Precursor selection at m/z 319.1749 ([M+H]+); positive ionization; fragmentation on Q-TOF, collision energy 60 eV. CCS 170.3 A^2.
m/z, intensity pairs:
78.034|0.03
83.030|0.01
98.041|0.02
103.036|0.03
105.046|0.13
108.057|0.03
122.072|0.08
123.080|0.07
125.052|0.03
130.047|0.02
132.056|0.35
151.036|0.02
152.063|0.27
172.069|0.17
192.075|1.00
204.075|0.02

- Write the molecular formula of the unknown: C14H21F3N4O
- What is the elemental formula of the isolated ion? C14H22F3N4O+
- Product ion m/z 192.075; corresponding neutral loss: C7H13NO
- Can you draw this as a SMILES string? CCCCC(=O)N(C)Cc1nnc2n1CCCC2C(F)(F)F
- Name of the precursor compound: N-methyl-N-{[8-(trifluoromethyl)-5H,6H,7H,8H-[1,2,4]triazolo[4,3-a]pyridin-3-yl]methyl}pentanamide
